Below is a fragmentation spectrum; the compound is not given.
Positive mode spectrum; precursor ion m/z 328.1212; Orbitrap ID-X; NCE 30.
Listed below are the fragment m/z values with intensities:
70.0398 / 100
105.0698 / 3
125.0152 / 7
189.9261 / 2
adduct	[M+H]+
neutral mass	327.1138
precursor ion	C18H19ClN3O+
formula	C18H18ClN3O
rdbe	11
groups	alcohol, benzene ring, aryl chloride
smiles	CC(O)(c1ccccc1)C(Cc1ccc(Cl)cc1)n1cncn1
name	Brassinazole
